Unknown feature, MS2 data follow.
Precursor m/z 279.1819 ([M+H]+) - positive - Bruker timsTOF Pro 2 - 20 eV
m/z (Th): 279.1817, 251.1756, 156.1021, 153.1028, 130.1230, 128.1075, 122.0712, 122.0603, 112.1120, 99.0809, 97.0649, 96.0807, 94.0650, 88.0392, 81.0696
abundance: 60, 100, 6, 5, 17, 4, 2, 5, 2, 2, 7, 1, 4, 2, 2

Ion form [M+H]+; neutral M computed as 279.1819 - 1.0073 = 278.1746.
10 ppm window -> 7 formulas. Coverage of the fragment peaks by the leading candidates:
C14H22N4O2 +1.2 ppm, 100%
C11H23FN4O3 -2.9 ppm, 90%
C9H23ClN8 +4.3 ppm, 88%
C12H27N2O3P -4.7 ppm, 91%
C13H27ClN2O2 -5.3 ppm, 80%
In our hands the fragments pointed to C14H22N4O2: +1.2 ppm, RDBE 6.
Product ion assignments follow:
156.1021 C8H14NO2+, loss of C6H9N3
130.1230 C7H16NO+, loss of C7H7N3O
128.1075 C7H14NO+, loss of C7H9N3O
122.0603 C7H8NO+, loss of C7H15N3O
97.0649 C6H9O+, loss of C8H14N4O
94.0650 C6H8N+, loss of C8H15N3O2
Substructure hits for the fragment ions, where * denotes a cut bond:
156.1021 *C(=O)N(C)CC1CCCCO1
130.1230 *N(C)CC1CCCCO1
128.1075 *N(C)CC1CCCCO1
97.0649 *CC1CCCCO1
Note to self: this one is CN(CC1CCCCO1)C(=O)C1CCc2[nH]nnc2C1, C14H22N4O2.
